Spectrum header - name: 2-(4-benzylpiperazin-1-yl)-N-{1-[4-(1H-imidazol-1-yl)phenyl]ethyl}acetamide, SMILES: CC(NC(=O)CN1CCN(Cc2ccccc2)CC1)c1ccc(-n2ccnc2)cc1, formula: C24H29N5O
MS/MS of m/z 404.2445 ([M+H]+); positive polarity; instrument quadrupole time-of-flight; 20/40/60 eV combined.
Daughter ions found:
m/e	norm. int.	assignment
404.244	100	C24H30N5O+
189.139	32	C12H17N2+
171.092	95	C11H11N2+
169.077	6	C11H9N2+
156.069	9	C10H8N2+
144.081	19	C10H10N+
117.070	9	C9H9+
97.076	8	C5H9N2+
91.054	40	C7H7+
70.065	5	C4H8N+
CCS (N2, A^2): 201.2
